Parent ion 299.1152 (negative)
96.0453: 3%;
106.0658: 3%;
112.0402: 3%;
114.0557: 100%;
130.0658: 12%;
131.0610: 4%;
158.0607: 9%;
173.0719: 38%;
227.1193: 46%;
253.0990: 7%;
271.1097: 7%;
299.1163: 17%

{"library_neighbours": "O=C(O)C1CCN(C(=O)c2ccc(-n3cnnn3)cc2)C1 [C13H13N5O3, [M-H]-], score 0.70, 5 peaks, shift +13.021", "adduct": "[M-H]-", "formula": "C15H16N4O3", "fragments": "114.0557 C5H8NO2-, 112.0402 C5H6NO2-", "smiles": "Cc1cccc(-n2cc(C(=O)N3CCC(C(=O)O)C3)nn2)c1", "instrument": "Orbitrap ID-X", "collision_energy": "stepped or merged NCE 20/30/60"}
